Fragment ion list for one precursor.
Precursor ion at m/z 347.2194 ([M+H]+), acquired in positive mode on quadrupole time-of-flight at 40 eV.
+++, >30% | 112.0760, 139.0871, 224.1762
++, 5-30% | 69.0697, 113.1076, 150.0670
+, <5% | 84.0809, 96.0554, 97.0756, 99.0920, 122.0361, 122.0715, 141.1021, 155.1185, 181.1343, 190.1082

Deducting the [M+H]+ adduct from the precursor gives 347.2194 - 1.0073 = 346.2121 Da.
Accurate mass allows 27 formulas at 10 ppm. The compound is C17H26N6O2 (+1.2 ppm, 8 rings plus double bonds).
Here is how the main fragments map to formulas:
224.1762 C12H22N3O+, loss of C5H5N3O
150.0670 C7H8N3O+, loss of C10H19N3O
139.0871 C7H11N2O+, loss of C10H16N4O
122.0715 C6H8N3+, loss of C11H19N3O2
122.0361 C5H4N3O+, loss of C12H23N3O
113.1076 C6H13N2+, loss of C11H14N4O2
112.0760 C6H10NO+, loss of C11H17N5O
69.0697 C5H9+, loss of C12H18N6O2
Pieces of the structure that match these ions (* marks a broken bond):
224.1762 *C(C)N1CCN(C(=O)N2CCCCC2)CC1
150.0670 *C(C)C(=O)Nc1ncccn1
122.0361 *C(=O)Nc1ncccn1
113.1076 *C(C)N1CCN(*)CC1
Spectrum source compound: CC(C(=O)Nc1ncccn1)N1CCN(C(=O)N2CCCCC2)CC1, C17H26N6O2.
